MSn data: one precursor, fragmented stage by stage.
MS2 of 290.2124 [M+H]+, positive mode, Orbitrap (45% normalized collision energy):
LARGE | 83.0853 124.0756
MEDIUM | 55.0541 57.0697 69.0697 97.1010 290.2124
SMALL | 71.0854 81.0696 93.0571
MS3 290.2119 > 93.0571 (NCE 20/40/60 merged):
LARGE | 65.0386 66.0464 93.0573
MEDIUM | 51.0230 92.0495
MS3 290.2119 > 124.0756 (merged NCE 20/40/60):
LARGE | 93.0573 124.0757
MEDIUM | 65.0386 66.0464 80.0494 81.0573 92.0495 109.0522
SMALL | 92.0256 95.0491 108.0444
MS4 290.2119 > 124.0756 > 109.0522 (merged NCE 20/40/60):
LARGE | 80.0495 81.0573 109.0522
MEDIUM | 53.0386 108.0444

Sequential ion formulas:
C18H28NO2+ -(C12H21O2)-> C6H7N+
C18H28NO2+ -(C11H18O)-> C7H10NO+ -(CH3)-> C6H7NO+
{"formula": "C18H27NO2", "class": "Prenol lipids / Monoterpenoids", "smiles": "COc1ccc(NC(=O)C2CC(C)CCC2C(C)C)cc1"}
